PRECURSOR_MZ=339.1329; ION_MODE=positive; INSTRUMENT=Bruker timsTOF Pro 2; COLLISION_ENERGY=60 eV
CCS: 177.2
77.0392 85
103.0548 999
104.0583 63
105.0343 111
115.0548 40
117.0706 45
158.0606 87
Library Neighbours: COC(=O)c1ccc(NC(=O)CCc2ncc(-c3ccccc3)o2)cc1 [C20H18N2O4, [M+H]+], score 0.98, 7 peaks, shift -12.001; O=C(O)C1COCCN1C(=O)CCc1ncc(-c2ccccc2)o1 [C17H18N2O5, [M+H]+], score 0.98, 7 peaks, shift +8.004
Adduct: [M+H]+
Formula: C17H17F3N2O2
Smiles: c1cccc(-c2cnc(CCC(=O)N(CC=C)CC(F)(F)F)o2)c1
